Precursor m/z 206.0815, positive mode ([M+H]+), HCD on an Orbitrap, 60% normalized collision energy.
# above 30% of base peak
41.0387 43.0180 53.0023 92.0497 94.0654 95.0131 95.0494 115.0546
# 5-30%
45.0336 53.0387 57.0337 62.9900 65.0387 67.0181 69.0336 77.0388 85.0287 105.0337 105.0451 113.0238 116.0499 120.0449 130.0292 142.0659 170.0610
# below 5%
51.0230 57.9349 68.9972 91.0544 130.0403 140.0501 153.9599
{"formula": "C11H11NO3", "smiles": "O=C(O)C1(C(=O)Nc2ccccc2)CC1"}
